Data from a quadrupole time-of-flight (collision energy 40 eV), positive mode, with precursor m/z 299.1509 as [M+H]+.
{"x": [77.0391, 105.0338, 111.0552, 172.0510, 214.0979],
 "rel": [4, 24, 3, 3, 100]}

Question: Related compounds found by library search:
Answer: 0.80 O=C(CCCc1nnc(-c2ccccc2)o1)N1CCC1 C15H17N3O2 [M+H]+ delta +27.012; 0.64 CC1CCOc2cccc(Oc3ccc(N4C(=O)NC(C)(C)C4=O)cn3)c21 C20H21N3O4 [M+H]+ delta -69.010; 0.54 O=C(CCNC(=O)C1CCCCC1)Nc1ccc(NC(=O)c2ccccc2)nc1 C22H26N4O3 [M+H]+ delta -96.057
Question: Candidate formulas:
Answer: C16H18N4O2 (+2.2 ppm), C10H20F2N4O4 (-5.5 ppm), C9H23FN6S2 (+8.9 ppm), C11H16F2N8 (-10.0 ppm); 28 CHNOPSFCl formulas within 10 ppm
Question: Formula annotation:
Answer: C16H18N4O2
Question: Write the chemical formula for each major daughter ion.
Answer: 214.0979 C12H12N3O+, 105.0338 C7H5O+, 77.0391 C6H5+
Question: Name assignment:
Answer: N-cyclopropyl-1-(5-phenyl-1,2,4-oxadiazol-3-yl)pyrrolidine-2-carboxamide
Question: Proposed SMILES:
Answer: O=C(NC1CC1)C1CCCN1c1noc(-c2ccccc2)n1
